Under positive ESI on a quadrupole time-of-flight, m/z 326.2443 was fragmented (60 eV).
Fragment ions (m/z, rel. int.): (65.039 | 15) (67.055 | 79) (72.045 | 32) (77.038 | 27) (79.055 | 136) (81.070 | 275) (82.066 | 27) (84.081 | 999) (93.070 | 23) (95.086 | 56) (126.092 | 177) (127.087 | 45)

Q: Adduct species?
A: [M+H]+
Q: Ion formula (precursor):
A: C17H32N3O3+
Q: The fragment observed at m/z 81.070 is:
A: C6H9+
Q: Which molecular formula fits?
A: C17H31N3O3
Q: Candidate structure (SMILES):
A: CC(=O)N1CCC(NC(=O)NCC2(C(C)CCO)CCC2)CC1
